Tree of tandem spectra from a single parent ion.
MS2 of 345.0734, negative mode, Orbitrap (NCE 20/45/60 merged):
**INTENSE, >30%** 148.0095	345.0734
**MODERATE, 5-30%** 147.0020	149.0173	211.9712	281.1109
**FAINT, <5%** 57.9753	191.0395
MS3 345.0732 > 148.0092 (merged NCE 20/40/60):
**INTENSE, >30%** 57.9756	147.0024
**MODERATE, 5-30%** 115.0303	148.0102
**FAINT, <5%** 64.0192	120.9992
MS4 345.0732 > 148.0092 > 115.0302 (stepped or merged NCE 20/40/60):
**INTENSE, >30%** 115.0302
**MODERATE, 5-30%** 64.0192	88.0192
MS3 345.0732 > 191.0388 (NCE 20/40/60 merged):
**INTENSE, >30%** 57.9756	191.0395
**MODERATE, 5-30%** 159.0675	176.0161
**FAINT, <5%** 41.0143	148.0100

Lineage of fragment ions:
C17H17N2O2S2- -(C10H13O2S)-> C7H4N2S- -(HS)-> C7H3N2-
Anyone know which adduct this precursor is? [M-H]-. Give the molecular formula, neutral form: C17H18N2O2S2. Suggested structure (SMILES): Cc1cc(C)c(C)c(S(=O)(=O)Nc2ccc3ncsc3c2)c1C.
